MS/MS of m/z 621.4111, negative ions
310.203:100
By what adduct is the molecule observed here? [2M-H]-
Which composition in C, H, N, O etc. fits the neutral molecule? C17H29NO4
Instrument: Bruker timsTOF Pro 2
Collision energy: stepped 20/40/60 eV
Collision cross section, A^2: 272.4
